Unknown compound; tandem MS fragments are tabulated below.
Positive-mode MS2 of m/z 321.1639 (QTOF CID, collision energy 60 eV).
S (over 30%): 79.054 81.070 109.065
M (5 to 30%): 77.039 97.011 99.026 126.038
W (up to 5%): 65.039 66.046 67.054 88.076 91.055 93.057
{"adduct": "[M+H]+", "neutral_mass": "320.1558", "precursor_ion": "C17H25N2O2S+", "fragments": "126.038 C6H8NS+; 109.065 C7H9O+; 99.026 C5H7S+; 97.011 C5H5S+; 93.057 C6H7N+; 81.070 C6H9+; 79.054 C6H7+; 77.039 C6H5+", "formula": "C17H24N2O2S", "rdbe": "7", "groups": "amide; tertiary amine; morpholine; thiophene", "smiles": "O1CCN(C(CNC(=O)C2C3CCCC32)c2cccs2)CC1"}
